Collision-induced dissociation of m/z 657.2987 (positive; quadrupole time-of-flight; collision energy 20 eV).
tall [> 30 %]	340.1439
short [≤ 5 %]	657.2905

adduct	[2M+Na]+
neutral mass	317.1540
formula	C17H20FN3O2
